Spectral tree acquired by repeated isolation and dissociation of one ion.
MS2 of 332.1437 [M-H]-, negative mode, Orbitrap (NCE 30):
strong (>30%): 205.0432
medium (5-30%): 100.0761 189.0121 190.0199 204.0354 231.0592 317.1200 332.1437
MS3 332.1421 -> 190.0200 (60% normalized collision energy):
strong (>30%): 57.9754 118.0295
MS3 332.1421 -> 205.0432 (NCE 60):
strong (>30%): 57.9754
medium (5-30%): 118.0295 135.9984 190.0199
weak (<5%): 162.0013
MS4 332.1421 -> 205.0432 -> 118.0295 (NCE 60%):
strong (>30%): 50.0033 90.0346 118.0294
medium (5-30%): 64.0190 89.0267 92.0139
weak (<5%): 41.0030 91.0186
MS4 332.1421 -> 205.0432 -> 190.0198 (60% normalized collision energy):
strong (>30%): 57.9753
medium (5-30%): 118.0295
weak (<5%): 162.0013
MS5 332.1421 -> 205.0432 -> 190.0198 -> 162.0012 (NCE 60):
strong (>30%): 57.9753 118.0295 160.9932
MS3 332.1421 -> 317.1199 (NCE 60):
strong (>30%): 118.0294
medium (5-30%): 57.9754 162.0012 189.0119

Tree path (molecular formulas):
C17H22N3O2S- -(C8H16NO)-> C9H6N2OS-
C17H22N3O2S- -(C7H13NO)-> C10H9N2OS- -(CH3)-> C9H6N2OS- -(CH2N)-> C8H4NOS-
C17H22N3O2S- -(CH3)-> C16H19N3O2S-
Which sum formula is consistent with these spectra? C17H23N3O2S. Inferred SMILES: COc1ccc(-c2cnc(SCCNC(=O)C(C)(C)C)[nH]2)cc1. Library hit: N-(2-((5-(4-methoxyphenyl)-1H-imidazol-2-yl)thio)ethyl)pivalamide.
